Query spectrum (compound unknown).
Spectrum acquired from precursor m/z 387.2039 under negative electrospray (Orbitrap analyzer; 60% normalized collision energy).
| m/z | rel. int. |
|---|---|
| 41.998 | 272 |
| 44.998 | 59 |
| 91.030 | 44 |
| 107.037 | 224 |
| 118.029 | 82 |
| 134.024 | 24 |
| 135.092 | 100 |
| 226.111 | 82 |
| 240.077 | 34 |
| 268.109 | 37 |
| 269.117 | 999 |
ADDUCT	[M+HCOO]-
NEUTRAL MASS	342.2056
FORMULA	C19H26N4O2
SMILES	CN(C)CCOc1ccc(NC(=O)c2n[nH]c3c2CCCCC3)cc1
